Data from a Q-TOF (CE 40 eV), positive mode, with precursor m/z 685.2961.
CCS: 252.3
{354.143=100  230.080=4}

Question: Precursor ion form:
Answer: [2M+Na]+
Question: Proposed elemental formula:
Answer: C17H21N3O4
Question: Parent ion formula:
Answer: C34H42N6NaO8+
Question: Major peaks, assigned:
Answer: 354.143 C17H21N3NaO4+
Question: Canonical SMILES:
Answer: Cc1cc(C(=O)N2CCCC(O)(Cc3nc(C4CC4)no3)C2)co1
